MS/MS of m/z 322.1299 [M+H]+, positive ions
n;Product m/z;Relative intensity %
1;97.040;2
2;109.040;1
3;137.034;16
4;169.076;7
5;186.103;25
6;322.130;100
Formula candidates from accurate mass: C17H15N5O2 (+0.2 ppm), C12H18F3N5S (-2.7 ppm), C14H16FN5O3 (-3.4 ppm); 23 CHNOPSFCl formulas within 5 ppm
State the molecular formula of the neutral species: C17H15N5O2
What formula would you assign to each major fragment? 186.103 C11H12N3+, 169.076 C11H9N2+, 137.034 C6H5N2O2+
SMILES: O=C(Cn1ncccc1=O)NCc1cccnc1-c1cccnc1
Which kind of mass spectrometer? Orbitrap ID-X
Which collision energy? NCE 20
